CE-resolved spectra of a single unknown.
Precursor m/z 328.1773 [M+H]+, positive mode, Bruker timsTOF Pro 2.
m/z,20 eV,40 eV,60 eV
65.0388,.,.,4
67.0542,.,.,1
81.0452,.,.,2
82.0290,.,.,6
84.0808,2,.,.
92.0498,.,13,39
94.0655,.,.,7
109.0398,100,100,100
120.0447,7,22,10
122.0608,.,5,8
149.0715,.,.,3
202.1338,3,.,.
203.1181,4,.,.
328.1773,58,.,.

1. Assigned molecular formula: C17H21N5O2
2. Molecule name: 1-methyl-N-[1-(6-methylpyridine-3-carbonyl)piperidin-4-yl]-1H-pyrazole-4-carboxamide
3. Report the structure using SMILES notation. n1cc(C(=O)NC2CCN(C(=O)c3ccc(C)nc3)CC2)cn1C
